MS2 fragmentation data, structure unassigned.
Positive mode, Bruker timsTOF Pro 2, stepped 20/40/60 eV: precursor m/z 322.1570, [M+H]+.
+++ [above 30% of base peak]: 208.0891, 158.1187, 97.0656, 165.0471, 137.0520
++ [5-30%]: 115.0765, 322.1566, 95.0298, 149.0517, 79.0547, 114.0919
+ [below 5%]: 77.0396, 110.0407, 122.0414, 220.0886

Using [M+H]+, the arithmetic 322.1570 - 1.0073 gives 321.1497 Da for M.
35 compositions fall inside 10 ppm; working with C16H20FN3O3 (+2.7 ppm; RDBE 8).
Working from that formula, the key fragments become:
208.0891 C10H11FN3O+, loss of C6H10O2
165.0471 C8H6FN2O+, loss of C8H15NO2
158.1187 C8H16NO2+, loss of C8H5FN2O
137.0520 C7H6FN2+, loss of C9H15NO3
97.0656 C6H9O+, loss of C10H12FN3O2
Structural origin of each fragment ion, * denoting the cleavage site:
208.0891 *N(C)Cc1nc(-c2ccc(F)cc2)no1
165.0471 *c1nc(-c2ccc(F)cc2)no1
158.1187 *CN(C)C1(CO)CCOCC1
97.0656 *CC1(*)CCOCC1
Output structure CN(Cc1nc(-c2ccc(F)cc2)no1)C1(CO)CCOCC1, formula C16H20FN3O3.
